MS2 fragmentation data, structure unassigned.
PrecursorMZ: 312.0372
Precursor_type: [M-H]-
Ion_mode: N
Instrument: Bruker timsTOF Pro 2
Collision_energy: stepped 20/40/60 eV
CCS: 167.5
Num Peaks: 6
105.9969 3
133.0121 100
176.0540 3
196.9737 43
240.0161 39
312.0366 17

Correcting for [M-H]-, the parent compound comes out at 312.0372 + 1.0073 = 313.0445 Da.
66 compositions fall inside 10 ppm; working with C13H15NO4S2 (+0.7 ppm; RDBE 7).
Product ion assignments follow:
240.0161 C10H10NO2S2-, loss of C3H4O2
196.9737 C8H5O2S2-, loss of C5H9NO2
133.0121 C8H5S-, loss of C5H9NO4S
Pretty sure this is 2-(N-ethyl-1-benzothiophene-3-sulfonamido)propanoic acid, C13H15NO4S2, SMILES CCN(C(C)C(=O)O)S(=O)(=O)c1csc2ccccc12.
